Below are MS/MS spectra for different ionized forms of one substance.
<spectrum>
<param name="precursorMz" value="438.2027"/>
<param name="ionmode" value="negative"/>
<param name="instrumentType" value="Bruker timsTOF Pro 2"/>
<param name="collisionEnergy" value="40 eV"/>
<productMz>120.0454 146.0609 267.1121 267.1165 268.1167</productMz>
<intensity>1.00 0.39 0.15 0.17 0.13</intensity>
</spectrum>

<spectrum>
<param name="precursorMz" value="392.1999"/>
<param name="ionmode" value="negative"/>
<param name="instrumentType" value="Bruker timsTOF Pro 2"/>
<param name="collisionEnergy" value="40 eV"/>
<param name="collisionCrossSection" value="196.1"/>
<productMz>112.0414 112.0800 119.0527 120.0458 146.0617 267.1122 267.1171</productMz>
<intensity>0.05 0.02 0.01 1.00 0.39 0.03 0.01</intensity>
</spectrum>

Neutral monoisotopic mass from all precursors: 393.2045 from 438.2027 as [M+HCOO]-; 393.2072 from 392.1999 as [M-H]-.
- Formula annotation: C23H27N3O3
- Assign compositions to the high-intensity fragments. from the [M+HCOO]- precursor, 267.1121 C16H15N2O2-; 146.0609 C9H8NO-; 120.0454 C7H6NO-
- Deduced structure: O=C(CC(NC(=O)c1ccccc1)c1ccccc1)NCCC(=O)N1CCCC1
